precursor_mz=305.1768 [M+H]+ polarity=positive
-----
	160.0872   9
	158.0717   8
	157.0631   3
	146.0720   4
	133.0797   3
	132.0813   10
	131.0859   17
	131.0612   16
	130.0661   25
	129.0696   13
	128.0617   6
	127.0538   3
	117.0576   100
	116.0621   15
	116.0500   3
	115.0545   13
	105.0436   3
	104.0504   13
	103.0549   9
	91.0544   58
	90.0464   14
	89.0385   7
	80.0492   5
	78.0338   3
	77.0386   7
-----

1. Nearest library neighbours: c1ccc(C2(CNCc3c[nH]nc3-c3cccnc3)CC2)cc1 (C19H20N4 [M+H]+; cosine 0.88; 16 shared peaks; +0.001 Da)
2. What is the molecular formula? C19H20N4
3. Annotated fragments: 131.0859 C10H11+, 131.0612 C8H7N2+, 130.0661 C9H8N+, 117.0576 C8H7N+, 116.0621 C9H8+, 115.0545 C9H7+, 91.0544 C7H7+, 90.0464 C7H6+
4. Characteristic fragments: 91.0544 = benzyl/tropylium
5. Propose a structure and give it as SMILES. c1cncc(-c2n[nH]cc2CNC2CCc3ccccc3C2)c1
6. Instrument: Bruker timsTOF Pro 2
7. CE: 60 eV
8. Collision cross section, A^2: 167.8
